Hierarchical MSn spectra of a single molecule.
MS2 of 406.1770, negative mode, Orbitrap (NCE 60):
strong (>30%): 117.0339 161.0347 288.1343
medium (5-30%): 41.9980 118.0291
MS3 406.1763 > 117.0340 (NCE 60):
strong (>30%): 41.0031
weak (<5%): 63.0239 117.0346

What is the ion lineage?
C23H24N3O4- -(C15H19N3O3)-> C8H5O-
ADDUCT: [M-H]-
FORMULA: C23H25N3O4
SMILES: O=C(Nc1ccccc1C(=O)NCCCN1CCOCC1)c1cc2ccccc2o1
